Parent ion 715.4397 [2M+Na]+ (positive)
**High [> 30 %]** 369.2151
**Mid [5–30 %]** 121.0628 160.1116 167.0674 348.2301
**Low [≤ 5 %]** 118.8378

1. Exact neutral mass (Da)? 346.2256
2. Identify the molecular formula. C20H30N2O3
3. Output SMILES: CN(CC1(O)CCN(Cc2ccccc2)C1)C(=O)C1(O)CC(C)(C)C1
4. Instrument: Bruker timsTOF Pro 2
5. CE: 60 eV
6. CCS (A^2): 258.9
